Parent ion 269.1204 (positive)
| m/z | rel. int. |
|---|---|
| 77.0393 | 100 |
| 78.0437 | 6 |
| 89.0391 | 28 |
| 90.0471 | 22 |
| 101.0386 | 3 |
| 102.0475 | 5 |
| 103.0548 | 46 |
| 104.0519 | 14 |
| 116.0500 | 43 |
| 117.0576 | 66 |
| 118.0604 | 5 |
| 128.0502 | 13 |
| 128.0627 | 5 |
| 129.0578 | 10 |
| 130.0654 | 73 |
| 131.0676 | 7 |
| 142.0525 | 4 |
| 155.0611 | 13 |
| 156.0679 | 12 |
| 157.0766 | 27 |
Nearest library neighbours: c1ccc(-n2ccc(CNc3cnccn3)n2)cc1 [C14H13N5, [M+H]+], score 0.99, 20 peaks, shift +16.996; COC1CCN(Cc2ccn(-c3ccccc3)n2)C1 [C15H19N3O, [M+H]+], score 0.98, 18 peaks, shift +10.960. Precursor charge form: [M+H]+. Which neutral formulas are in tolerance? C15H13FN4 (+2.6 ppm), C7H20N6OS2 (-3.3 ppm), C11H18F2O5 (+3.3 ppm), C9H15F3N4O2 (-5.9 ppm), C11H22Cl2N2O (+8.2 ppm); 20 CHNOPSFCl formulas within 10 ppm. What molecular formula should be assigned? C15H13FN4. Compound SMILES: Fc1cnccc1NCc1ccn(-c2ccccc2)n1. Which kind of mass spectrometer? Bruker timsTOF Pro 2. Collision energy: 60 eV. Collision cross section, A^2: 166.1.
